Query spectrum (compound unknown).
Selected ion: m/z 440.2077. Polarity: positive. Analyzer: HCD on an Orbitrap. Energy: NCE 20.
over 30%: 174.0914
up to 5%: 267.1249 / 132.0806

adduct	[M+H]+
formula	C26H25N5O2
smiles	CC(=O)N1CCC(NC(=O)c2cc(-c3ccccc3)nc3c2c(C)nn3C)c2ccccc21
